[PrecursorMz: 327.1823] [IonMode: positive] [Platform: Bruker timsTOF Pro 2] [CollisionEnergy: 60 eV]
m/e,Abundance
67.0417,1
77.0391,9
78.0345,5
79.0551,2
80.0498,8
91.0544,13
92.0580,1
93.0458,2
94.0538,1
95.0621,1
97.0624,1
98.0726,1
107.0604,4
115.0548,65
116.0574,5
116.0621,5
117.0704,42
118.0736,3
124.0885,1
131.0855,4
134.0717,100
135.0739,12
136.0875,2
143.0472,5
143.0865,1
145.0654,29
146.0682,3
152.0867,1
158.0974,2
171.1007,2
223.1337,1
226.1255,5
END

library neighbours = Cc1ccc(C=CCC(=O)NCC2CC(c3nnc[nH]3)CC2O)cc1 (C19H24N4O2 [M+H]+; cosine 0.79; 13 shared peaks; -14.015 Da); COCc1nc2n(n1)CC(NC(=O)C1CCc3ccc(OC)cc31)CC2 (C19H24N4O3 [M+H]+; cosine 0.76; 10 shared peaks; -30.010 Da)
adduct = [M+H]+
neutral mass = 326.1743
formula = C18H22N4O2
fragments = 145.0654 C10H9O+; 134.0717 C7H8N3+; 117.0704 C9H9+; 115.0548 C9H7+; 91.0544 C7H7+; 80.0498 C5H6N+; 78.0345 C5H4N+; 77.0391 C6H5+
diagnostic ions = 91.0544 = benzyl/tropylium, 77.0391 = phenyl
smiles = COCc1nc2n(n1)CC(NC(=O)c1cccc3c1CCC3)CC2
name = N-[2-(methoxymethyl)-5H,6H,7H,8H-[1,2,4]triazolo[1,5-a]pyridin-6-yl]-2,3-dihydro-1H-indene-4-carboxamide
